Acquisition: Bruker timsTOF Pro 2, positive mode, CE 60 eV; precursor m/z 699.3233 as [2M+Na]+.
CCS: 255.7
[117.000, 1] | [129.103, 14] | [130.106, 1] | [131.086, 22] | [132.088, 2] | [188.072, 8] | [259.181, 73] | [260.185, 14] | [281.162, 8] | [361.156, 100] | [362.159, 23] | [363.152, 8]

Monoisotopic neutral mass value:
338.1664
Predicted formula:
C17H26N2O3S
Top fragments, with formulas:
281.162 C16H22N2NaO+; 188.072 C6H15NNaO2S+; 131.086 C10H11+; 129.103 C6H13N2O+
Name:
1-[(2,3-dihydro-1H-inden-5-yl)methyl]-3-ethyl-3-(1-methanesulfonylpropan-2-yl)urea
What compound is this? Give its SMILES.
CCN(C(=O)NCc1ccc2c(c1)CCC2)C(C)CS(C)(=O)=O
